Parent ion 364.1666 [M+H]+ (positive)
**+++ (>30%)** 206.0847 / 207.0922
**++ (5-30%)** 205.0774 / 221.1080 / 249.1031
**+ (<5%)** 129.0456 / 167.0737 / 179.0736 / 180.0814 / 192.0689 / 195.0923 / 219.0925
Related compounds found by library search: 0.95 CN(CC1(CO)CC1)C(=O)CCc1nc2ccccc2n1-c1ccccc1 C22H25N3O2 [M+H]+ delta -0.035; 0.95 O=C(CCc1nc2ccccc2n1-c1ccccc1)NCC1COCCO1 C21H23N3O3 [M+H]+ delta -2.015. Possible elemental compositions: C21H21N3O3 (+2.8 ppm), C12H27ClFN3O6 (+5.7 ppm), C14H18FN9O2 (+7.1 ppm), C14H26FN5OS2 (+8.4 ppm), C13H28F3N3OS2 (-9.0 ppm); 68 CHNOPSFCl formulas within 10 ppm. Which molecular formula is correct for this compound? C21H21N3O3. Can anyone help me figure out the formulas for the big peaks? 249.1031 C16H13N2O+; 221.1080 C15H13N2+; 207.0922 C14H11N2+; 206.0847 C14H10N2+; 205.0774 C14H9N2+. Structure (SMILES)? O=C(O)C1CCN(C(=O)CCc2nc3ccccc3n2-c2ccccc2)C1. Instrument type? Bruker timsTOF Pro 2. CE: 60 eV. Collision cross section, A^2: 190.6.
